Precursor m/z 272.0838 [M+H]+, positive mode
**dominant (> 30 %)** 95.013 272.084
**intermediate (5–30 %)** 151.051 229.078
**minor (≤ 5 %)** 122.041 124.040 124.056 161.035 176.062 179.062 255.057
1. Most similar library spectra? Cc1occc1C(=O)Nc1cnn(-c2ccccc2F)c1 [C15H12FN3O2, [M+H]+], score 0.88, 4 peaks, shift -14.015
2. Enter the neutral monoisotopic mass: 271.0757
3. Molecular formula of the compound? C14H10FN3O2
4. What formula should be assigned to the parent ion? C14H11FN3O2+
5. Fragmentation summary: 95.013 C5H3O2+
6. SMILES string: c1(C(=O)Nc2cnn(-c3ccccc3F)c2)ccoc1
7. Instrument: Bruker timsTOF Pro 2
8. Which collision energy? 20 eV
9. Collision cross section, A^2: 160.6
